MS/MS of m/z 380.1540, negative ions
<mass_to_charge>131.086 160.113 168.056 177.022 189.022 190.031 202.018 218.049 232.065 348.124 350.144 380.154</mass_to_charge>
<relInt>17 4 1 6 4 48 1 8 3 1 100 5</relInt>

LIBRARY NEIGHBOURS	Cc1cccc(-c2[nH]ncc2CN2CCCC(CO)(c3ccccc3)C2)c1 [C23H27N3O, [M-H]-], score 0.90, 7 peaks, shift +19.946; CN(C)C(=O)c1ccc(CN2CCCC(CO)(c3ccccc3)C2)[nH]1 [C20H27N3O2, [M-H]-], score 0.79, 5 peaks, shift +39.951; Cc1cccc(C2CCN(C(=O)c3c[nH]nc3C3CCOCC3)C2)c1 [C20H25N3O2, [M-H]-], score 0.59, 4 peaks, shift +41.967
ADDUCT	[M-H]-
FORMULA	C22H24ClN3O
SMILES	OCC1(c2ccccc2)CCCN(Cc2c[nH]nc2-c2cccc(Cl)c2)C1
INSTRUMENT	Bruker timsTOF Pro 2
COLLISION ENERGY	40 eV
CCS	189.9
